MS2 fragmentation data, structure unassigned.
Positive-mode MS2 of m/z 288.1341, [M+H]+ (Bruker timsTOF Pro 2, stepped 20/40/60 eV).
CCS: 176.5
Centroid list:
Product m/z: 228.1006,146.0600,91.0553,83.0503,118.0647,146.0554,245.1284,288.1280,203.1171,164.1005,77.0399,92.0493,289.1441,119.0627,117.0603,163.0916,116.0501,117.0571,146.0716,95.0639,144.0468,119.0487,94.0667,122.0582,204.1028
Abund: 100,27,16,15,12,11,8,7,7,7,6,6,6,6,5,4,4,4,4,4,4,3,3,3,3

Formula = C15H17N3O3
Groups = amide; imide; urea; benzene ring
Smiles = CC1CC1C(=O)Nc1ccc(C2CC(=O)NC(=O)N2)cc1
